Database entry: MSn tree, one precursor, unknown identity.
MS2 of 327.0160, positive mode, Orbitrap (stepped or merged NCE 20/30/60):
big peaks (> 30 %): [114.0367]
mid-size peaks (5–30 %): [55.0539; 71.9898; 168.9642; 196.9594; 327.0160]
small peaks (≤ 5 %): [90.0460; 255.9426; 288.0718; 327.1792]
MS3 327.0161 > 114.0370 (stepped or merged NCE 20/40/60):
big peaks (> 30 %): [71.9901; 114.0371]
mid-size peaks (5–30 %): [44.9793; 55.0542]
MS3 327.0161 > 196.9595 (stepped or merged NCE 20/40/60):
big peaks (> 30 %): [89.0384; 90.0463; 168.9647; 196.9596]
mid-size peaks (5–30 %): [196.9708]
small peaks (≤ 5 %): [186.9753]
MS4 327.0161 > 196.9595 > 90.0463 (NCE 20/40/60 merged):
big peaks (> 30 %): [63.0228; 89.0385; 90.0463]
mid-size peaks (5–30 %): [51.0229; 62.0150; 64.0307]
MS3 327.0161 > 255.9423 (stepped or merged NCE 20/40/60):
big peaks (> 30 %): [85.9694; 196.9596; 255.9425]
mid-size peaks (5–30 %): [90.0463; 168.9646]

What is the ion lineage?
C13H16BrN2OS+ -(C8H8BrNO)-> C5H8NS+
C13H16BrN2OS+ -(C5H10N2S)-> C8H6BrO+ -(CBrO)-> C7H6+
C13H16BrN2OS+ -(C4H9N)-> C9H7BrNOS+
adduct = [M+H]+
formula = C13H15BrN2OS
smiles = Cc1ccc(C(=O)NC(=S)N2CCCC2)cc1Br
name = 3-bromo-4-methyl-N-(1-pyrrolidinylcarbothioyl)benzamide
